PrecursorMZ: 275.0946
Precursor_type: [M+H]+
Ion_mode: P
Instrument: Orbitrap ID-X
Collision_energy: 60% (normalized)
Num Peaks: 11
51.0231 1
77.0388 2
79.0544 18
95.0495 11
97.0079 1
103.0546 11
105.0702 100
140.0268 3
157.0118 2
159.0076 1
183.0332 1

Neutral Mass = 274.0873
Precursor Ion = C15H16ClN2O+
Formula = C15H15ClN2O
Smiles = Cc1ccccc1CNc1cc(C(N)=O)ccc1Cl
Name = 4-chloro-3-{[(2-methylphenyl)methyl]amino}benzamide
